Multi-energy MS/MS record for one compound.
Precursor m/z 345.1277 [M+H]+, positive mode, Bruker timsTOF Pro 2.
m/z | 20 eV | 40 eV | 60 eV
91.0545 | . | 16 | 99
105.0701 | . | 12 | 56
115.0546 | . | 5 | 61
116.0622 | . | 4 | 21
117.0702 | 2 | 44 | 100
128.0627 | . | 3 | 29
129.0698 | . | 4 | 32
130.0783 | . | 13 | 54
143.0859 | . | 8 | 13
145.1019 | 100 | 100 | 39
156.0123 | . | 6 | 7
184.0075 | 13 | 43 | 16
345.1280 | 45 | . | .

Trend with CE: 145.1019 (C11H13+) dominant early, 117.0702 (C9H9+) dominant late.
fragments	184.0075 C7H6NO3S+, 145.1019 C11H13+, 143.0859 C11H11+, 130.0783 C10H10+, 129.0698 C10H9+, 128.0627 C10H8+, 117.0702 C9H9+, 116.0622 C9H8+
formula	C18H20N2O3S
name	3-sulfamoyl-N-[(1,2,3,4-tetrahydronaphthalen-1-yl)methyl]benzamide
smiles	NS(=O)(=O)c1cccc(C(=O)NCC2CCCc3ccccc32)c1
